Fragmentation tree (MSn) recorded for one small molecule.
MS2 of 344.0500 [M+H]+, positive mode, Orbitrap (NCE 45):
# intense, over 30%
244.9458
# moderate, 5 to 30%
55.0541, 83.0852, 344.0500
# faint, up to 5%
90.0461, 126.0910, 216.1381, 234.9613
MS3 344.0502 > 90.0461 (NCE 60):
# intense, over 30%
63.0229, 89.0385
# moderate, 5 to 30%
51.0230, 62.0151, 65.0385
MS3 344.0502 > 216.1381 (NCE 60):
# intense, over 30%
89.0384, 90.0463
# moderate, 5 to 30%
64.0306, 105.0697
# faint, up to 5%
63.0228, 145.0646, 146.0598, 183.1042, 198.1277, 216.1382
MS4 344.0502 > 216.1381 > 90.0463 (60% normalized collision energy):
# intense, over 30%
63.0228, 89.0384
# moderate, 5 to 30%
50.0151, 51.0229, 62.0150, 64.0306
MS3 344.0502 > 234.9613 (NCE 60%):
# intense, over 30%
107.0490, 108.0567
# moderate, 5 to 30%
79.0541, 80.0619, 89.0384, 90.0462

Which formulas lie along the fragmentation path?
C14H19INO+ -(C7H13INO)-> C7H6+
C14H19INO+ -(HI)-> C14H18NO+ -(C7H12NO)-> C7H6+
1. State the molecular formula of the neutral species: C14H18INO
2. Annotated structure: Cc1ccc(C(=O)N2CCC(C)CC2)cc1I
